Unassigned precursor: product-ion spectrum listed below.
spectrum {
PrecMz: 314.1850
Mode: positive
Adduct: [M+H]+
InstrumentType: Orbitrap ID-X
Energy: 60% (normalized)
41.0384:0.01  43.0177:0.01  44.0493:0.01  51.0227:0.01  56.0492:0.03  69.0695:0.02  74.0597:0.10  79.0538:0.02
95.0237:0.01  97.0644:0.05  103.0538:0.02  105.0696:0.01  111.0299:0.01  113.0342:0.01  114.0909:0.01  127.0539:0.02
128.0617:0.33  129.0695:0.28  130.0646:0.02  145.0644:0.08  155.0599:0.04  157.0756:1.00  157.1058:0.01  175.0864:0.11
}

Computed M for [M+H]+: 314.1850 - 1.0073 = 313.1777
Even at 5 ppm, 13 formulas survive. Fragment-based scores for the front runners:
C11H20FN9O +0.8 ppm, 51%
C8H21F2N9O2 -2.9 ppm, 76%
C18H23N3O2 -4.2 ppm, 99%
C14H19N9 +4.4 ppm, 82%
C9H25FN7O2P -4.5 ppm, 80%
No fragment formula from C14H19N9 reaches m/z 175.0864, yet C18H23N3O2 explains it as C10H11N2O+.
C18H23N3O2 is favoured by the fragmentation data (-4.2 ppm; RDBE 9).
With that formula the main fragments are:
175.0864 C10H11N2O+, loss of C8H13NO
157.0756 C10H9N2+, loss of C8H15NO2
155.0599 C10H7N2+, loss of C8H17NO2
97.0644 C6H9O+, loss of C12H15N3O
74.0597 C3H8NO+, loss of C15H16N2O
Each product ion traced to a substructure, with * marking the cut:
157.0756 *Cc1cc(-c2ccccc2)n[nH]1
155.0599 *Cc1cc(-c2ccccc2)n[nH]1
97.0644 *CC1(*)CCCOC1
Answer: C18H23N3O2, c1ccc(-c2cc(CN3CCOC4(CCCOC4)C3)[nH]n2)cc1
No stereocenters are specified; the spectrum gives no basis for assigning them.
